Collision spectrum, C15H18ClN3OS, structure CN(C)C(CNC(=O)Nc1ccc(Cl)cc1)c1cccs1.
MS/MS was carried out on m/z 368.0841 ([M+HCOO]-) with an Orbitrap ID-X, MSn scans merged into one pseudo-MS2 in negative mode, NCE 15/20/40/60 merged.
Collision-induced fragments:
peak_mz: 126.0116; 322.0789; 41.9983; 44.9977; 169.0171
Abundance: 999; 363; 244; 99; 80
